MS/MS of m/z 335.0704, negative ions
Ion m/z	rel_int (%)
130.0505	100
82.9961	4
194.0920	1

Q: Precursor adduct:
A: [M-H]-
Q: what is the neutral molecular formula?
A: C15H16N2O5S
Q: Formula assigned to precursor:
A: C15H15N2O5S-
Q: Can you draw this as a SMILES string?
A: Cc1oc(-c2cccs2)nc1CC(=O)N1CCOC(C(=O)O)C1
Q: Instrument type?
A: Bruker timsTOF Pro 2
Q: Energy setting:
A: 40 eV
Q: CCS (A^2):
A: 182.2
